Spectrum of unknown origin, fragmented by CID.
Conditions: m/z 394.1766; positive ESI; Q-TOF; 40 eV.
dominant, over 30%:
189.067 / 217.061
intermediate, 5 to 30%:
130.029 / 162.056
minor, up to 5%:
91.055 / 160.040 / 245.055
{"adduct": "[M+H]+", "formula": "C22H23N3O4", "groups": "ester, amide, methoxy, benzene ring", "name": "methyl 4-oxo-3-{[(4-phenylbutan-2-yl)carbamoyl]methyl}-3,4-dihydrophthalazine-1-carboxylate", "smiles": "COC(=O)c1nn(CC(=O)NC(C)CCc2ccccc2)c(=O)c2ccccc12"}
